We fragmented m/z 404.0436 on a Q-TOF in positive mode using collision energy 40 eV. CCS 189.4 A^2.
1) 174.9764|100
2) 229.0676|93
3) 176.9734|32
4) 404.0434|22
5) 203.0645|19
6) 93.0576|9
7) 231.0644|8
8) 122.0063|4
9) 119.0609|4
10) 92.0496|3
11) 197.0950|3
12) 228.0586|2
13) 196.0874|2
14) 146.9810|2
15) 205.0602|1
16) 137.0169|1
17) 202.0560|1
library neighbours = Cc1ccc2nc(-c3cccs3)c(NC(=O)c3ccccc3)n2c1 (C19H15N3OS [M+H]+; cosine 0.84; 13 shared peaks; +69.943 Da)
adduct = [M+H]+
formula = C19H12ClF2N3OS
fragments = 174.9764 C7H2ClF2O+
groups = amide; benzene ring; pyridine; thiophene; imidazole; aryl fluoride; aryl chloride
smiles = Cc1ccn2c(NC(=O)c3cc(F)c(F)cc3Cl)c(-c3cccs3)nc2c1
